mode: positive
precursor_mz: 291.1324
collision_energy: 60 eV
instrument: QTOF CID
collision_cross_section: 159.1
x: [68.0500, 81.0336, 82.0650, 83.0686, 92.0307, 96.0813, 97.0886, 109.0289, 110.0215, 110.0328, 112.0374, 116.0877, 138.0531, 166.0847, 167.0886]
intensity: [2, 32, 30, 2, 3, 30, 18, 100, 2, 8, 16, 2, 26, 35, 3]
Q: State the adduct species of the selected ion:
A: [M+H]+
Q: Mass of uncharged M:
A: 290.1242
Q: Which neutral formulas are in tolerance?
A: C9H19N6O3P (-1.7 ppm), C13H17F3N2O2 (+3.1 ppm), C8H18N8O2S (-7.6 ppm), C10H21F3N2O2S (-8.5 ppm); 28 CHNOPSFCl formulas within 10 ppm
Q: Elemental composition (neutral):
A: C13H17F3N2O2
Q: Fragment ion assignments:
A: 166.0847 C7H11F3N+, 109.0289 C6H5O2+, 96.0813 C6H10N+, 82.0650 C5H8N+, 81.0336 C5H5O+
Q: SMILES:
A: Cc1cc(C(=O)NC2CCC(C(F)(F)F)N(C)C2)co1
